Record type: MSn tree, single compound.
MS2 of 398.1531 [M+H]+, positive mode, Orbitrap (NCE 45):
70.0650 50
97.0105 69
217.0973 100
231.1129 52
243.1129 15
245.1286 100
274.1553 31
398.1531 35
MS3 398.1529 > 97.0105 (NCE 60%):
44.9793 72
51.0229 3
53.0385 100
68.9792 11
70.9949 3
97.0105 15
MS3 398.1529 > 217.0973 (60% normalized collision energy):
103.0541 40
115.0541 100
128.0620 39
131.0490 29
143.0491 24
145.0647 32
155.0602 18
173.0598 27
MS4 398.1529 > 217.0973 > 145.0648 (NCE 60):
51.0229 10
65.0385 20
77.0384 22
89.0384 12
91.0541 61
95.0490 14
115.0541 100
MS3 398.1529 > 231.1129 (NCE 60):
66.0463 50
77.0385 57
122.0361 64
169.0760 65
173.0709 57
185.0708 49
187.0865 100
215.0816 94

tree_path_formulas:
C21H24N3O3S+ -(C16H19N3O3)-> C5H5S+
C21H24N3O3S+ -(C9H11NOS)-> C12H13N2O2+
C21H24N3O3S+ -(C8H9NOS)-> C13H15N2O2+
Write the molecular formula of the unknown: C21H23N3O3S. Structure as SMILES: c1(OC)cc(-c2cc3n(n2)CCCN(C(=O)Cc2cccs2)C3)ccc1OC. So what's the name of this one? 1-[2-(3,4-dimethoxyphenyl)-7,8-dihydro-4H-pyrazolo[1,5-a][1,4]diazepin-5(6H)-yl]-2-(2-thienyl)-1-ethanone.
